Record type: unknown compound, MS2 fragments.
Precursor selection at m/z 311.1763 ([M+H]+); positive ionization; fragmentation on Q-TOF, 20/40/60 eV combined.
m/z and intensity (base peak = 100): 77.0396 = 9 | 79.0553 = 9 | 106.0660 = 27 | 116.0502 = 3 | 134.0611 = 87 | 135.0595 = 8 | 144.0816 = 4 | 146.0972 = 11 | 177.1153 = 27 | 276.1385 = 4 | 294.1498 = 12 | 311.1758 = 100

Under [M+H]+, neutral M equals 311.1763 - 1.0073 = 310.1690 Da.
Elemental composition C19H22N2O2 (+2.9 ppm, RDBE 10), picked from 25 formulas within 10 ppm.
Fragment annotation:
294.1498 C19H20NO2+, loss of ammonia (H3N)
276.1385 C19H18NO+, loss of H5NO
177.1153 C11H15NO+, loss of C8H8NO
146.0972 C10H12N+, loss of C9H11NO2
144.0816 C10H10N+, loss of C9H13NO2
134.0611 C8H8NO+, loss of C11H15NO
106.0660 C7H8N+, loss of C12H15NO2
79.0553 C6H7+, loss of C13H16N2O2
77.0396 C6H5+, loss of C13H18N2O2; phenyl
Suggested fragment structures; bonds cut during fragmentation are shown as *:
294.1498 *C(=O)c1cccc(CN2CCOC(c3ccccc3C)C2)c1
177.1153 *N1CCOC(c2ccccc2C)C1
134.0611 *Cc1cccc(C(N)=O)c1
Annotated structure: 3-{[2-(2-methylphenyl)morpholin-4-yl]methyl}benzamide (C19H22N2O2), C(N)(=O)c1cccc(CN2CCOC(c3ccccc3C)C2)c1
